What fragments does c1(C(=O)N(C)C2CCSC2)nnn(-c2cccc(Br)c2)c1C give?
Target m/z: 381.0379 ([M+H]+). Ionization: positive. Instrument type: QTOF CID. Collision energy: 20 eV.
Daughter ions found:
(87.0265 100) / (131.0737 7) / (188.0946 4) / (225.0026 4) / (226.0063 4) / (235.9704 4) / (237.9878 3) / (239.9842 4) / (295.0192 21) / (353.0356 2) / (381.0396 26)
